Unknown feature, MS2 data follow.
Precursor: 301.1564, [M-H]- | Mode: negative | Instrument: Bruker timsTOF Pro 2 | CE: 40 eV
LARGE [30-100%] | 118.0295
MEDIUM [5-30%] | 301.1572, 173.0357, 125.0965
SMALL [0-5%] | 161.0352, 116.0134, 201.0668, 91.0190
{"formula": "C17H22N2O3", "smiles": "N#Cc1cc(O)cc(C(=O)NCC(CO)C2CCCCC2)c1"}
